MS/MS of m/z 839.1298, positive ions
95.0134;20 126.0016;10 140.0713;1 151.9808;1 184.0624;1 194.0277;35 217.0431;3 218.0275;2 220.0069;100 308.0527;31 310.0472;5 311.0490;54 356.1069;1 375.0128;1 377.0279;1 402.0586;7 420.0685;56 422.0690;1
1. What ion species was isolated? [2M+H]+
2. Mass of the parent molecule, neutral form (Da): 419.0610
3. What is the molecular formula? C18H17N3O5S2
4. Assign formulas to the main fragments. 420.0685 C18H18N3O5S2+; 194.0277 C9H8NO2S+; 126.0016 C5H4NOS+; 95.0134 C5H3O2+
5. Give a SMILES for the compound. CN(C)S(=O)(=O)c1cccc(NC(=O)c2ccc(NC(=O)c3ccco3)s2)c1
6. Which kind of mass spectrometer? Bruker timsTOF Pro 2
7. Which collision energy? 60 eV
8. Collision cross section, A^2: 267.8
